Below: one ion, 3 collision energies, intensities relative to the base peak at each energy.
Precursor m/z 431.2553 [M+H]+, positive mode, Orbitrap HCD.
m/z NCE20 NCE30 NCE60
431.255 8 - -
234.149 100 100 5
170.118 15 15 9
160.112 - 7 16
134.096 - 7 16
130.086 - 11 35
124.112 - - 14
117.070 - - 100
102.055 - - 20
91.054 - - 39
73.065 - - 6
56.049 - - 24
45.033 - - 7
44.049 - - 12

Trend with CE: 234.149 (C14H20NO2+) dominant early, 117.070 (C9H9+) dominant late.
{"formula": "C24H34N2O5", "class": "Carboxylic acids and derivatives / Amino acids, peptides, and analogues", "name": "trandolapril", "smiles": "CCOC(=O)C(CCc1ccccc1)NC(C)C(=O)N1C(C(=O)O)CC2CCCCC21"}
